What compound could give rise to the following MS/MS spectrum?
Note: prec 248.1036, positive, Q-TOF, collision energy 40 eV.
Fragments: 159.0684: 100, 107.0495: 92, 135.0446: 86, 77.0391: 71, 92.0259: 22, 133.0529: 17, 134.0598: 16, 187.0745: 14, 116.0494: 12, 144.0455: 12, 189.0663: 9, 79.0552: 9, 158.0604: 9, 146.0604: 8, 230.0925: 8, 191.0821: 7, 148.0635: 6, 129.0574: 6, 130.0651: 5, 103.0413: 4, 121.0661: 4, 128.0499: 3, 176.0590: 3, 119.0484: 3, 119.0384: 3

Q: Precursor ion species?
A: [M+H]+
Q: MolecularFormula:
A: C12H13N3O3
Q: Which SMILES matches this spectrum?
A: c1(-c2nc(CC(=O)NC)no2)cccc(OC)c1
